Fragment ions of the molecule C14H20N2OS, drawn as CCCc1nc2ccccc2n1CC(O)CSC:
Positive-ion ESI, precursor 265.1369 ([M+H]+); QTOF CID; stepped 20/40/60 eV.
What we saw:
30-100%	105.0371, 265.1374
5-30%	131.0608, 132.0686, 161.1079
0-5%	119.0607, 145.0764, 146.0837, 159.0920
Ion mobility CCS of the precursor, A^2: 161.9
